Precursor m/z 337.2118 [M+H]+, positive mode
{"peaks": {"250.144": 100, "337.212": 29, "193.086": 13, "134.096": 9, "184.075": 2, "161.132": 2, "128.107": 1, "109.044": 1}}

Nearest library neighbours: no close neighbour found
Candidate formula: C18H28N2O4
What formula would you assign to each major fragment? 250.144 C14H20NO3+; 193.086 C11H13O3+; 134.096 C9H12N+
Structure, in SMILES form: CCOc1cc(OCC)cc(C(=O)NCCCN2CCOCC2)c1
Instrument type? Orbitrap ID-X
CE: NCE 30
